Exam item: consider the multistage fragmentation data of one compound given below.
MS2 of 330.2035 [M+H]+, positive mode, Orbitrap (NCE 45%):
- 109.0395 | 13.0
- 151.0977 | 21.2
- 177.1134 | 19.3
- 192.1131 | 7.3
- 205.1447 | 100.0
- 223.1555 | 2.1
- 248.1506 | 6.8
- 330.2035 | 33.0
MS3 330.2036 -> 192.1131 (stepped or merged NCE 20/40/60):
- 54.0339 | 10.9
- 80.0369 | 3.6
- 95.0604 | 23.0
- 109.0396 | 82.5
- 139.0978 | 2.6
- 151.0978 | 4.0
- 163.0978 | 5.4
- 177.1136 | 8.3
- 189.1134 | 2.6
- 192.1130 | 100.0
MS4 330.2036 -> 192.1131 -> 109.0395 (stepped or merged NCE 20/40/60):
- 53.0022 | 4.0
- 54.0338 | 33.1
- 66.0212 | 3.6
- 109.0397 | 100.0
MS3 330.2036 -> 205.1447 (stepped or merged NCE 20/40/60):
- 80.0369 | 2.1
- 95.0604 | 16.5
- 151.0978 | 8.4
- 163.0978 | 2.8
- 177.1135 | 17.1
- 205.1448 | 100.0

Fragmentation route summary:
C16H24N7O+ -(C6H10N4)-> C10H14N3O+ -(C5H9N)-> C5H5N2O+
C16H24N7O+ -(C5H7N3O)-> C11H17N4+
Question: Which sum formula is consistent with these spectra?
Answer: C16H23N7O
Question: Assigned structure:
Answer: CN(C)c1cc(N2CCCC(NC(=O)c3ccnn3C)C2)ncn1
Question: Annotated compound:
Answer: N-{1-[6-(DIMETHYLAMINO)PYRIMIDIN-4-YL]PIPERIDIN-3-YL}-1-METHYL-1H-PYRAZOLE-5-CARBOXAMIDE
